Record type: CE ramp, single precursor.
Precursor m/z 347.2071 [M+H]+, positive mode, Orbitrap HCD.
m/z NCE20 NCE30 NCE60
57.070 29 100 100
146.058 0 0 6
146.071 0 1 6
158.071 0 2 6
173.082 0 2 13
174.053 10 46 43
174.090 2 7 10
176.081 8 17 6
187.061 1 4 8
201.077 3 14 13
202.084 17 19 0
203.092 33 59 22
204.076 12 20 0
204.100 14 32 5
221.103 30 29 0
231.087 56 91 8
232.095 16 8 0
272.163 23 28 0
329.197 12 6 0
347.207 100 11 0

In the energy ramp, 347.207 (C18H27N4O3+) starts as the base peak and 57.070 (C4H9+) ends as it.
Candidate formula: C18H26N4O3. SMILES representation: CCCCC(CC)C(=O)Nc1ccc(N2CCOCC2)c2nonc12.
